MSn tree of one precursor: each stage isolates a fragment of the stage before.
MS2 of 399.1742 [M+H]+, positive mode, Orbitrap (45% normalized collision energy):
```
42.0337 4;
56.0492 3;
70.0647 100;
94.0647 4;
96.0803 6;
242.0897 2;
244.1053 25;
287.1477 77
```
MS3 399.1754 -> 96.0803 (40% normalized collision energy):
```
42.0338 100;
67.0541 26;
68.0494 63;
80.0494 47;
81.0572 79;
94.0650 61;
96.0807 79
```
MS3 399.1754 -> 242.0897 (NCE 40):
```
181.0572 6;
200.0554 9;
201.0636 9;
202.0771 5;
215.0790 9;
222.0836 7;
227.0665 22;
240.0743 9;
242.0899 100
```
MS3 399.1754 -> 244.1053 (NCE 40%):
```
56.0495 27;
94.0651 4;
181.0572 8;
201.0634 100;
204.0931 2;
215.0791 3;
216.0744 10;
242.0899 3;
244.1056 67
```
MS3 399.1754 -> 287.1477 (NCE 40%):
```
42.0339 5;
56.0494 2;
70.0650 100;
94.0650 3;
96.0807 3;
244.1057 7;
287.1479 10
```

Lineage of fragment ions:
C17H22F3N6O2+ -(C11H12F3N5O2)-> C6H10N+
C17H22F3N6O2+ -(C6H11N3O2)-> C11H11F3N3+
C17H22F3N6O2+ -(C6H9N3O2)-> C11H13F3N3+
C17H22F3N6O2+ -(C4H4N2O2)-> C13H18F3N4+
{"formula": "C17H21F3N6O2", "smiles": "O=C(CN1CCC(c2nc(C(F)(F)F)n3c2CNCC3)CC1)Nc1ccon1"}
